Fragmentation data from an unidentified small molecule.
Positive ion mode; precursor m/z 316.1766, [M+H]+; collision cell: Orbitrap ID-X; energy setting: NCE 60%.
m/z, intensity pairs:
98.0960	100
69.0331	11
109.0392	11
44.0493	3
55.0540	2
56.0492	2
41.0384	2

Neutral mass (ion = [M+H]+): 316.1766 - 1.0073 = 315.1693 Da.
We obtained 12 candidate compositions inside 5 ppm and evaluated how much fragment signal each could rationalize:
C16H21N5O2 -0.6 ppm, 100%
C16H29NOS2 +0.8 ppm, 92%
C11H21F4N5O +3.5 ppm, 92%
C15H25NO6 +3.6 ppm, 92%
C13H22FN5O3 -4.3 ppm, 100%
Result: C16H21N5O2 (-0.6 ppm, RDBE 9). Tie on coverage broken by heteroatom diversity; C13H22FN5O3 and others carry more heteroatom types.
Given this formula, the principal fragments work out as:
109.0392 C5H5N2O+, loss of C11H17N3O
98.0960 C6H12N+, loss of C10H10N4O2
69.0331 C4H5O+, loss of C12H17N5O
44.0493 C2H6N+, loss of C14H16N4O2
Structural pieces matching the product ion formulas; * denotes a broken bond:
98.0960 *C1CCCCCN1*
69.0331 *C(=O)C1CC1
Compound: Cn1cc(-c2nc(C3CCCCCN3C(=O)C3CC3)no2)cn1; Formula: C16H21N5O2
